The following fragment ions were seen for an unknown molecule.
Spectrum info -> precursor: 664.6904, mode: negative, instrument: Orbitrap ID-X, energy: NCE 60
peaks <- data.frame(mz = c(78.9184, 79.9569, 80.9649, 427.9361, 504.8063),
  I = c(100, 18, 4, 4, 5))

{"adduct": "[M-H]-", "formula": "C19H10Br4O5S", "class": "Organoheterocyclic compounds > Benzofurans > Benzofuranones", "groups": "phenol, benzene ring, aryl bromide", "name": "Bromophenol blue", "smiles": "O=S1(=O)OC(c2cc(Br)c(O)c(Br)c2)(c2cc(Br)c(O)c(Br)c2)c2ccccc21"}
